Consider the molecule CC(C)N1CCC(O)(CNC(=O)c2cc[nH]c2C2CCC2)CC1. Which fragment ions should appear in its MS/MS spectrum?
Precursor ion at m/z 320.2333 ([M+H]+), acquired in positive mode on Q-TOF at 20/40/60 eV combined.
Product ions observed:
strong (>30%): 120.045 148.077 302.223 320.234
medium (5-30%): 92.051 155.155 173.166 231.150
Ion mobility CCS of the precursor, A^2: 182.3
